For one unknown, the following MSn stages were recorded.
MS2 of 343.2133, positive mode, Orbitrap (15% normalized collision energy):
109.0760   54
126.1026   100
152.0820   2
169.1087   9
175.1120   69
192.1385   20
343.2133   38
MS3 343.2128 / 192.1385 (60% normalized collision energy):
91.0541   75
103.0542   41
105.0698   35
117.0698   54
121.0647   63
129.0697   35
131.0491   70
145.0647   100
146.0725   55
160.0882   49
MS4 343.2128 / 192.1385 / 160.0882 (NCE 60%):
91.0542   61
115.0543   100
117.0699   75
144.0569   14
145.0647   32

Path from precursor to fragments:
C19H27N4O2+, minus C7H9N3O gives C12H18NO+, minus CH6N gives C11H12O+
1. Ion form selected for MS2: [M+H]+
2. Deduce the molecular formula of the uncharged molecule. C19H26N4O2
3. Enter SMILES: COc1cccc2c1CCCC(NC(=O)NCCc1cnn(C)c1)C2
